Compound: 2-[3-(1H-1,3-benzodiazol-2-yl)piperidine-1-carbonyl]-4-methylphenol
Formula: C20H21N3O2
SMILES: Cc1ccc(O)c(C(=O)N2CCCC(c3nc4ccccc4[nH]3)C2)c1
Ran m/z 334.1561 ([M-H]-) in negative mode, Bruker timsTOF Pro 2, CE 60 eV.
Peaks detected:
peak	Mass	Abund	label
1	200.119	761	C12H14N3-
2	171.092	167	C11H11N2-
3	170.085	79	C11H10N2-
4	156.069	164	C10H8N2-
5	143.061	233	C9H7N2-
6	132.045	124	C8H6NO-
7	131.062	999	C8H7N2-
8	130.054	184	C8H6N2-
CCS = 193.3
